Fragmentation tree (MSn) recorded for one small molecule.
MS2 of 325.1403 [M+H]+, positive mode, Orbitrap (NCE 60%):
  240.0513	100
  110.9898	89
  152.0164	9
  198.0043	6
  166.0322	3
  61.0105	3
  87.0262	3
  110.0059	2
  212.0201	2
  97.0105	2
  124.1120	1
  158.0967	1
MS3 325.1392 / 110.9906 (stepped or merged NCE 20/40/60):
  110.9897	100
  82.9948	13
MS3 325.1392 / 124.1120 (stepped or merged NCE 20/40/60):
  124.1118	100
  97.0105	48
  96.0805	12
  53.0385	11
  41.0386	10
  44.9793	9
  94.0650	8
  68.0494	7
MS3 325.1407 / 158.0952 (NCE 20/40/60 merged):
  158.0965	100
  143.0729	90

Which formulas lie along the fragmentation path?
C16H25N2OS2+, minus C11H22N2S gives C5H3OS+
C16H25N2OS2+, minus C8H11NOS2 gives C8H14N+
From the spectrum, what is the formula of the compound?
C16H24N2OS2
Molecular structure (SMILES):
O=C(c1cccs1)N1CCCSCC1CN1CCCCC1
